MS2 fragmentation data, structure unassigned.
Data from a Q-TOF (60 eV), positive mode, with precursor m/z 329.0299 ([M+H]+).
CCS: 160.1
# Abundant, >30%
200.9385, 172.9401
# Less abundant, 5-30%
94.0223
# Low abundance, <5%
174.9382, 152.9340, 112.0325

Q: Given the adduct [M+H]+, what is the neutral mass? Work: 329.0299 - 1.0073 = 328.0226 Da.
The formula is C13H14BrFN2O2 (+1.1 ppm, RDBE 7).
Interpretation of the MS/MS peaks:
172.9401 C6H3BrF+, loss of C7H12N2O2
152.9340 C6H2Br+, loss of C7H13FN2O2
94.0223 C6H3F+, loss of C7H12BrN2O2
The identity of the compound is c1(F)ccc(C(=O)N2CC(C)C(C(N)=O)C2)c(Br)c1, formula C13H14BrFN2O2.
